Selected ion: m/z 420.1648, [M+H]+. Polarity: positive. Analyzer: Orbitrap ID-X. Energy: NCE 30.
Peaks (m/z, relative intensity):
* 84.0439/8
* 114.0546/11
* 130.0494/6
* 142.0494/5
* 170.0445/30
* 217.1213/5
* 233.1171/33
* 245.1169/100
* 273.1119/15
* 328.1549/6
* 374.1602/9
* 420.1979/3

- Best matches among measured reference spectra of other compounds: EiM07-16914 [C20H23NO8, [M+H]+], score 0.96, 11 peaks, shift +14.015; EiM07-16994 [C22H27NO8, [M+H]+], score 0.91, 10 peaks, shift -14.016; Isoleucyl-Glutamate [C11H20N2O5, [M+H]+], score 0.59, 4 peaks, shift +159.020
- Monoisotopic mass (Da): 419.1580
- What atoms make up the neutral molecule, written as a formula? C21H25NO8
- Annotate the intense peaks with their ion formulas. 374.1602 C20H24NO6+; 328.1549 C19H22NO4+; 273.1119 C16H17O4+; 245.1169 C15H17O3+; 233.1171 C14H17O3+; 170.0445 C7H8NO4+; 114.0546 C5H8NO2+; 84.0439 C4H6NO+
- Name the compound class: Amino acids, peptides, and analogues
- Which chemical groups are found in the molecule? carboxylic acid; amide; benzene ring
- Which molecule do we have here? EiM07-16978
- Propose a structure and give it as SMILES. C(=O)(O)CCC(NC(=O)COc1ccc2c(CCCC)cc(=O)oc2c1C)C(=O)O
